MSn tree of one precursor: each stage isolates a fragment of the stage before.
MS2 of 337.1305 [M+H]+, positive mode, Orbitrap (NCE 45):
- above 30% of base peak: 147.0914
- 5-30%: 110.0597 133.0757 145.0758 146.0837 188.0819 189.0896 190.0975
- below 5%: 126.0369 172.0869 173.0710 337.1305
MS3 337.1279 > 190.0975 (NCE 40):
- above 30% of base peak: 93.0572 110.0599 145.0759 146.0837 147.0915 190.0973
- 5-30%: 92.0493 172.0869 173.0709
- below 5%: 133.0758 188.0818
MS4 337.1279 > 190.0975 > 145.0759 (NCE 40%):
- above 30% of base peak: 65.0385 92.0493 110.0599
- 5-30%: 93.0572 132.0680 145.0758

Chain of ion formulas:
C18H17N4O3+ -(C8H5NO2)-> C10H12N3O+ -(CH3NO)-> C9H9N2+
Empirical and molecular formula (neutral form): C18H16N4O3. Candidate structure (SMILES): Cc1ccn2c(C(=O)NN=Cc3ccc4c(c3)OCO4)c(C)nc2c1.
